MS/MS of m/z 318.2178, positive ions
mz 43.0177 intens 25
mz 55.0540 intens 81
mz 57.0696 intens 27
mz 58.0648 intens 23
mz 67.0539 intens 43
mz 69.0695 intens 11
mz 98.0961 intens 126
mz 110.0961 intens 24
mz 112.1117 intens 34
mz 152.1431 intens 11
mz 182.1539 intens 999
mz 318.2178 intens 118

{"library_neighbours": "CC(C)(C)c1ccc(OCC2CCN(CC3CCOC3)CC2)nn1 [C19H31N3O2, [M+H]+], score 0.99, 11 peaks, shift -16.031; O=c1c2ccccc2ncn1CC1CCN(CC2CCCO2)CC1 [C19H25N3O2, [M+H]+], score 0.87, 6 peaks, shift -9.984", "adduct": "[M+H]+", "neutral_mass": "317.2103", "candidate_formulas": "C18H27N3O2 (+0.6 ppm), C13H28ClN7 (+3.3 ppm), C13H27F4N3O (+4.7 ppm); 7 CHNOPSFCl formulas within 5 ppm", "formula": "C18H27N3O2", "diagnostic_ions": "57.0696 = butyl cation", "smiles": "c1nc(OCC2CCN(CC3CCOC3)CC2)cc(C2CC2)n1", "instrument": "Orbitrap ID-X", "collision_energy": "merged NCE 20/30/60"}
